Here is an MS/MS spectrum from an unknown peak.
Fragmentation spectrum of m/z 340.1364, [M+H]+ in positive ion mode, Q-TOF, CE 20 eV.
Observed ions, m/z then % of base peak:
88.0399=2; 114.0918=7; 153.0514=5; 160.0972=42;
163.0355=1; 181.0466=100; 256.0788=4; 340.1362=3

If [M+H]+ is correct, the neutral compound is 340.1364 - 1.0073 = 339.1291 Da.
With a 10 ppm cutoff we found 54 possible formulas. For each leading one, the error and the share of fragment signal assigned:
C12H25N3O4S2 +1.4 ppm, 96%
C8H21F3N5O4P +2.4 ppm, 99%
C17H19F2NO4 +2.7 ppm, 100%
C15H16F3N5O -4.6 ppm, 70%
C17H19F2NO4 accounts for the largest share of fragment intensity and is selected (+2.7 ppm, RDBE 8).
Assigned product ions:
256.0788 C12H12F2NO3+, loss of C5H8O
181.0466 C10H7F2O+, loss of C7H13NO3
160.0972 C7H14NO3+, loss of C10H6F2O
153.0514 C9H7F2+, loss of C8H13NO4
114.0918 C6H12NO+, loss of C11H8F2O3
Annotation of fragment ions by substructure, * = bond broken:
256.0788 *N(CC(=O)O)C(=O)C1CC1c1ccc(F)cc1F
181.0466 *C(=O)C1CC1c1ccc(F)cc1F
160.0972 *N(CC(=O)O)C1CCOCC1
153.0514 *C1CC1c1ccc(F)cc1F
In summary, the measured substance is O=C(O)CN(C(=O)C1CC1c1ccc(F)cc1F)C1CCOCC1, of composition C17H19F2NO4.
